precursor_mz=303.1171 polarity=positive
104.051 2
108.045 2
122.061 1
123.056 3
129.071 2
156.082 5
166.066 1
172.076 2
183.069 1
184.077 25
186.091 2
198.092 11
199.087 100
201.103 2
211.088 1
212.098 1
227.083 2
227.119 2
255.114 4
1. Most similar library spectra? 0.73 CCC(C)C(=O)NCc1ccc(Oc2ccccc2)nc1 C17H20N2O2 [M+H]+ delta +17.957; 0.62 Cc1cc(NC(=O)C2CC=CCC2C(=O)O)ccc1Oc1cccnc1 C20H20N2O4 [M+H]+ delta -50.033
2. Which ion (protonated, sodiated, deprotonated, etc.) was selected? [M+H]+
3. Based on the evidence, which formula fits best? C16H18N2O2S
4. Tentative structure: CSC(C)C(=O)NCc1ccc(Oc2ccccc2)nc1
5. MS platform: Bruker timsTOF Pro 2
6. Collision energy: 40 eV
7. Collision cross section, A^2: 175.7
